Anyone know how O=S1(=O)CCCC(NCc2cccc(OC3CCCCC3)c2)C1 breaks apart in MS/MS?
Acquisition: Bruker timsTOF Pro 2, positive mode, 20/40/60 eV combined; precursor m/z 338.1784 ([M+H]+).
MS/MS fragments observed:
MAJOR [over 30%]: m/z 107.0497 189.1281 338.1789
MODERATE [5 to 30%]: m/z 77.0390 256.1010
MINOR [up to 5%]: m/z 79.0546
